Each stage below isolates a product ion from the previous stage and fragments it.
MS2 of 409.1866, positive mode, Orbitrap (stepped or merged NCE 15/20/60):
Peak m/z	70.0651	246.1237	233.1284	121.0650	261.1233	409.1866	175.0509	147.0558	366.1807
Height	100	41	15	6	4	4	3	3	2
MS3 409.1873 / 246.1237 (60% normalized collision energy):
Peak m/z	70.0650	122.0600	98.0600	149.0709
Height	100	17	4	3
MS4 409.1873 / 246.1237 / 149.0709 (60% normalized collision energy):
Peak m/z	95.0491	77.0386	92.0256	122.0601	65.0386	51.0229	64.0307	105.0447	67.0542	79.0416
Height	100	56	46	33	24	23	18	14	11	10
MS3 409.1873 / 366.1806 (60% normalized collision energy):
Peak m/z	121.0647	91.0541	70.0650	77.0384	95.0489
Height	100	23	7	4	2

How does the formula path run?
C22H25N4O4+, minus C9H9NO2 gives C13H16N3O2+, minus C5H7NO gives C8H9N2O+
C22H25N4O4+, minus CHNO gives C21H24N3O3+
adduct	[M+H]+
formula	C22H24N4O4
smiles	COc1ccc(-c2noc(C3CCCN3C(=O)NCc3cccc(OC)c3)n2)cc1
name	2-[3-(4-METHOXYPHENYL)-1,2,4-OXADIAZOL-5-YL]-N-[(3-METHOXYPHENYL)METHYL]PYRROLIDINE-1-CARBOXAMIDE
